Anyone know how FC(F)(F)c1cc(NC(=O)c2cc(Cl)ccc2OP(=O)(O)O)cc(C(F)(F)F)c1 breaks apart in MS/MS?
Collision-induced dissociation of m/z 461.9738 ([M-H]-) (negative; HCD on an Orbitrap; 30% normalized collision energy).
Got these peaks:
Major, >30%	78.9585
Moderate, 5-30%	382.0062
Minor, <5%	461.9727; 232.9401
